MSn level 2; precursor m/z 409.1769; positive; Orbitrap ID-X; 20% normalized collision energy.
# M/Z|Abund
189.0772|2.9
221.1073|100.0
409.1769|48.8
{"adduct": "[M+H]+", "formula": "C24H20N6O", "rdbe": "18", "smiles": "c1(-c2cc(C(=O)NC(Cc3ccccc3)c3nc4ccccc4[nH]3)[nH]n2)ccccn1"}
